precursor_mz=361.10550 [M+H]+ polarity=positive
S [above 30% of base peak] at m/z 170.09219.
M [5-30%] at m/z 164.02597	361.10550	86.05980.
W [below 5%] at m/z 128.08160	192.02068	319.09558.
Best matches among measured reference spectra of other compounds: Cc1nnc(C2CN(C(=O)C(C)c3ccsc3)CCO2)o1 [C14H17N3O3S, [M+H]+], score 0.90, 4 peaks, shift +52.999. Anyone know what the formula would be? C17H17ClN4O3. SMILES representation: Cc1nc(C2CN(C(=O)Cc3c[nH]c4ccc(Cl)cc34)CCO2)no1. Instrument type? Orbitrap ID-X. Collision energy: NCE 20.
